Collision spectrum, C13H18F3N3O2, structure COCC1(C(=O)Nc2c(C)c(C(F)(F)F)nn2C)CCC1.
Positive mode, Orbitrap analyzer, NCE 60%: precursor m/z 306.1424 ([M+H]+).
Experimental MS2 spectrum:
41.0385/4 45.0333/16 65.0383/6 67.0539/100 69.0696/4
95.0489/2 99.0802/4 186.0473/15
